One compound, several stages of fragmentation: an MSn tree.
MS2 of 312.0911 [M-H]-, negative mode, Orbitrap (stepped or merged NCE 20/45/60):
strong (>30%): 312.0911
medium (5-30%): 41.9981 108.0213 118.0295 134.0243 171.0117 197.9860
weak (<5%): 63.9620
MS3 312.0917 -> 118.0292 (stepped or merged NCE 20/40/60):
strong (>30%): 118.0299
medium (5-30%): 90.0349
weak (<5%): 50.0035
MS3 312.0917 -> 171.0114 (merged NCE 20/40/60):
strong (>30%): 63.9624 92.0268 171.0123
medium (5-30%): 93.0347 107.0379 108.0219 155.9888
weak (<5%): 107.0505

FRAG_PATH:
C14H18NO5S- -(C7H11NO2)-> C7H7O3S-
Formula: C14H19NO5S
Smiles: COc1ccc(S(=O)(=O)NC(=O)C(C)OCC2CC2)cc1
